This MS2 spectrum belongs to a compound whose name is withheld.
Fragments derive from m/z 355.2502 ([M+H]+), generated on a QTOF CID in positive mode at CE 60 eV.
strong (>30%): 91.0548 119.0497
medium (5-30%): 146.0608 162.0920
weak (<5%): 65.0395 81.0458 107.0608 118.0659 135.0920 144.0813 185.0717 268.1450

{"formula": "C21H30N4O", "smiles": "C(c1ccccc1C(=O)N1CCC(c2ccnn2CCC)CC1)N(C)C"}
